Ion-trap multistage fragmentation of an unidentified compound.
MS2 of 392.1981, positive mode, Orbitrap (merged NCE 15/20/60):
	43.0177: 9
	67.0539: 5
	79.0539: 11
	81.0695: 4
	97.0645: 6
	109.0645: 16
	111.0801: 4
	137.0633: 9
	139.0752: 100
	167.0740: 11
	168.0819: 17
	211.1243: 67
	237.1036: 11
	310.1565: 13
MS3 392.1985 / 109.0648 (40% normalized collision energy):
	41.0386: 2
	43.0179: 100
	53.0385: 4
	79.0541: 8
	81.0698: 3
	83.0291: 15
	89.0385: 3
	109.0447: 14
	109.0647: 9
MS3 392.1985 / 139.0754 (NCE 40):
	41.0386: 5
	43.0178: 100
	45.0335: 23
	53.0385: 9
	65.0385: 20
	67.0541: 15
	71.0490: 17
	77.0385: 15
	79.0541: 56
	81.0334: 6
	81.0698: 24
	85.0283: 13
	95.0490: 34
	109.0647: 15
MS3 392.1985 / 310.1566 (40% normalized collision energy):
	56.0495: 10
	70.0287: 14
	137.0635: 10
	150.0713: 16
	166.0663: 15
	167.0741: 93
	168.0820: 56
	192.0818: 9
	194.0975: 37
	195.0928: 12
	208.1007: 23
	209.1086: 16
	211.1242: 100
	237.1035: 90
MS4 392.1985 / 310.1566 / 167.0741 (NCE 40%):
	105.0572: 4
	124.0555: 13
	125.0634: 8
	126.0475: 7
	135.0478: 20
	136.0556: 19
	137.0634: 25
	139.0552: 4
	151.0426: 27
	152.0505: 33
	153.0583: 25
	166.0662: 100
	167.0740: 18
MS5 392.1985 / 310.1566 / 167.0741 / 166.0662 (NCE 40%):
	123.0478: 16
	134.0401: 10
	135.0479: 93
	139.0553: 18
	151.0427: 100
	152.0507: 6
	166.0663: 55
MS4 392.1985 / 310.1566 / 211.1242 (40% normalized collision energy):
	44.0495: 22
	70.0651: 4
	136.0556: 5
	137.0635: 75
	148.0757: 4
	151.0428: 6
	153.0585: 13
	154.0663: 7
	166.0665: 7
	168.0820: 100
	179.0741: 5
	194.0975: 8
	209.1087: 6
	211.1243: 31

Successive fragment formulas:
C20H27FN3O4+, minus C13H18FN3O3 gives C7H9O+
C20H27FN3O4+, minus C12H16FN3O2 gives C8H11O2+
C20H27FN3O4+, minus C5H6O gives C15H21FN3O3+, minus C6H11N2O2 gives C9H10FNO+, minus H gives C9H9FNO+
C20H27FN3O4+, minus C5H6O gives C15H21FN3O3+, minus C4H5NO2 gives C11H16FN2O+
Adduct	[M+H]+
Formula	C20H26FN3O4
Smiles	C(COC)(NC(=O)N1CCN(c2ccc(F)c(OC)c2)CC1)c1ccc(C)o1
